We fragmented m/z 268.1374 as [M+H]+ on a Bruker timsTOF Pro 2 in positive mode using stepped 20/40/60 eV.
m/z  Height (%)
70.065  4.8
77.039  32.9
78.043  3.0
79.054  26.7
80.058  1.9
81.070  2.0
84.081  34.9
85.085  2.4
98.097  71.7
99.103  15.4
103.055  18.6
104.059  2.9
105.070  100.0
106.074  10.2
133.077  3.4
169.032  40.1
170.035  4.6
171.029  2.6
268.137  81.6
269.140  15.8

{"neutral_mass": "267.1293", "fragments": "169.032 C8H9O2S+; 105.070 C8H9+; 98.097 C6H12N+; 84.081 C5H10N+; 77.039 C6H5+", "formula": "C14H21NO2S", "rdbe": "5", "smiles": "Cc1ccc(S(=O)(=O)N2CCCC(C)C2)cc1C"}
